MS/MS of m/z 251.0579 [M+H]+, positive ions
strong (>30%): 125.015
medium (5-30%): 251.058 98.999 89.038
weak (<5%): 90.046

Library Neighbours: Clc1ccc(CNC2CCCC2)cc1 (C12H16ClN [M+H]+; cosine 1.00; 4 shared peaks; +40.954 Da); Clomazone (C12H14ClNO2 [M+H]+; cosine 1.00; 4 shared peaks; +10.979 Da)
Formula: C12H11ClN2O2
Fragments: 125.015 C7H6Cl+, 89.038 C7H5+
Diagnostic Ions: 125.015 = chlorobenzyl
Smiles: Cc1nn(Cc2cccc(Cl)c2)cc1C(=O)O
Instrument: Orbitrap ID-X
Collision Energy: NCE 20/30/60 merged
